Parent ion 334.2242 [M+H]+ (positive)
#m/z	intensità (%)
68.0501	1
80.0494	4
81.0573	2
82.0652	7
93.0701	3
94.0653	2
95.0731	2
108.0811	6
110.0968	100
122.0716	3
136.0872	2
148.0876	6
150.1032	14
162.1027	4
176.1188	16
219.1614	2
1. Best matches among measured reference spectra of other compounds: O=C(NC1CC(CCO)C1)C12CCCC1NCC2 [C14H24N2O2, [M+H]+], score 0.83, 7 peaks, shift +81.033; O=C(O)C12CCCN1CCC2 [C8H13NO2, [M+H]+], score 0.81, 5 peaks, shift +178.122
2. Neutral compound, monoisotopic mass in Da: 333.2165
3. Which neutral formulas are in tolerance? C17H27N5O2 (+1.3 ppm), C14H28FN5O3 (-2.1 ppm), C15H32N3O3P (-3.6 ppm), C15H26F3N5 (+8.7 ppm), C12H25F2N9 (-9.5 ppm); 12 CHNOPSFCl formulas within 10 ppm
4. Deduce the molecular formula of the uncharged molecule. C17H27N5O2
5. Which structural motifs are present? amide; tertiary amine; piperidine; morpholine
6. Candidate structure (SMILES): CC(C(=O)N1CCOCC1)N1CCC(c2nnc3n2CCC3)CC1
7. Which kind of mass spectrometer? Bruker timsTOF Pro 2
8. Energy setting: 60 eV
9. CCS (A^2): 181.0
